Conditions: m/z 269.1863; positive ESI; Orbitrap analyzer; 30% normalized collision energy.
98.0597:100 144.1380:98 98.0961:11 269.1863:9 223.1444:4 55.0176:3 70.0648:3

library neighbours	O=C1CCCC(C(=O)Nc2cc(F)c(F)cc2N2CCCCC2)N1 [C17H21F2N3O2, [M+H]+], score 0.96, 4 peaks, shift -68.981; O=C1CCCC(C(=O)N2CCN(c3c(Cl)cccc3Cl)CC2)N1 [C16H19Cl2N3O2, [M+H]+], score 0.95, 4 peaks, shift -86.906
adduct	[M+H]+
formula	C14H24N2O3
smiles	CCOCC1CCCN(C(=O)C2CCCC(=O)N2)C1
